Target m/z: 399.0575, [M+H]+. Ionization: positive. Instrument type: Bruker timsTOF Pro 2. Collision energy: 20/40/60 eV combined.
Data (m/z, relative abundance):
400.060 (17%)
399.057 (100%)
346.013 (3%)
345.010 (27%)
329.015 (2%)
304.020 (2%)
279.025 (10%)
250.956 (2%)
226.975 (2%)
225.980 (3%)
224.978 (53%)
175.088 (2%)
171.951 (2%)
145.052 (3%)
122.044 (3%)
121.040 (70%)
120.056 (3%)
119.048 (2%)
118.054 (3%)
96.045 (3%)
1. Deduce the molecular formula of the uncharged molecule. C17H15BrN6O
2. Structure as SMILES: Brc1cnn(-c2ccc(C(=O)N(CC3CC3)c3cccnc3)nn2)c1
